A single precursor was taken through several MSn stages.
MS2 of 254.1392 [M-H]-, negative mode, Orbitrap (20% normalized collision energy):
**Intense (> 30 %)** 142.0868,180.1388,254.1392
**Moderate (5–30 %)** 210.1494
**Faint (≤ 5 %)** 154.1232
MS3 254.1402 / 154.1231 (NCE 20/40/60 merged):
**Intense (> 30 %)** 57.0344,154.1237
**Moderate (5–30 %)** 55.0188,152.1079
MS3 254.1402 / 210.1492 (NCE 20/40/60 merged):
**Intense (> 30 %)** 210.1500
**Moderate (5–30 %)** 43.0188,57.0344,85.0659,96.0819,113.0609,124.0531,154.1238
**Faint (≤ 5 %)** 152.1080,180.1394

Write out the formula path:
C13H20NO4-, minus C4H4O3 gives C9H16NO-
C13H20NO4-, minus CO2 gives C12H20NO2-
formula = C13H21NO4
name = 3-methyl-1-(oxane-3-carbonyl)piperidine-2-carboxylic acid
smiles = CC1CCCN(C(=O)C2CCCOC2)C1C(=O)O
